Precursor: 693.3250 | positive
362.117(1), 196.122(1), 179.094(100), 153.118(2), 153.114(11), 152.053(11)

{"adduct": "[2M+H]+", "formula": "C16H22N6OS", "fragments": "179.094 C8H11N4O+; 153.114 C7H13N4+; 152.053 C8H10NS+", "smiles": "C1CC1c1nc(C(C)NC(=O)NCCc2nnc3n2CCC3)cs1", "instrument": "Bruker timsTOF Pro 2", "collision_energy": "60 eV", "ccs": "250.0"}
